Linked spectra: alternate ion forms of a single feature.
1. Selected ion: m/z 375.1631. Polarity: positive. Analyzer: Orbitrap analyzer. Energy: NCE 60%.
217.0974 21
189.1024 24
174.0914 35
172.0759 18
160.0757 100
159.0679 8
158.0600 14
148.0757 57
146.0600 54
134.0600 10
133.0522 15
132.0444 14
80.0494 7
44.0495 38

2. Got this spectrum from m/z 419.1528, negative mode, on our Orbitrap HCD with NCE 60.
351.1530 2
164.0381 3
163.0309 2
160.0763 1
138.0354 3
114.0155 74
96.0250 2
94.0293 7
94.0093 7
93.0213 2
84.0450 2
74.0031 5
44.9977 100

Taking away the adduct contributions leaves 374.1558 from 375.1631 as [M+H]+, 374.1546 from 419.1528 as [M+HCOO]-.
Q: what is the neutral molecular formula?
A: C19H20F2N4O2
Q: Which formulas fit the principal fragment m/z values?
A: from the [M+HCOO]- precursor, 114.0155 C5H2F2N-, 94.0293 C5H4NO-, 94.0093 C5HFN-, 74.0031 C5N-
Q: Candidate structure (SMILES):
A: n1cc(F)c(C(C)NC(=O)N2CC3CC(C2)c2cccc(=O)n2C3)c(F)c1
